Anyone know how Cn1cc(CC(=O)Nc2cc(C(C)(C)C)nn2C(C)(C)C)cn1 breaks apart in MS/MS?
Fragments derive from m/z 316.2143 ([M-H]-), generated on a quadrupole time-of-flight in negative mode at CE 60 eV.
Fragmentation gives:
| m/z | rel. int. |
|---|---|
| 106.017 | 94 |
| 121.041 | 49 |
| 122.072 | 78 |
| 123.079 | 42 |
| 138.103 | 999 |
| 148.051 | 120 |
| 149.059 | 89 |
| 164.083 | 218 |
